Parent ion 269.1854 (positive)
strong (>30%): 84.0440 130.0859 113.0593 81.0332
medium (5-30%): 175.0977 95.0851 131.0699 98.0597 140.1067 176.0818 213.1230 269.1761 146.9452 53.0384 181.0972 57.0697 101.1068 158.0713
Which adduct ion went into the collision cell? [M+H]+. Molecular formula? C14H24N2O3. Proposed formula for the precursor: C14H25N2O3+. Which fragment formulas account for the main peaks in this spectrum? 130.0859 C6H12NO2+; 113.0593 C6H9O2+; 84.0440 C4H6NO+. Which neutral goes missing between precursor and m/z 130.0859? C8H13NO. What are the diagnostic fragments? 57.0697 = butyl cation. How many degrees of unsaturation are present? 4. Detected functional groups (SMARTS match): amide, lactam, methoxy. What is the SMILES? COCC1(C(=O)NC2CC(=O)N(C(C)(C)C)C2)CC1. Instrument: Orbitrap ID-X. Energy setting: 30% (normalized).
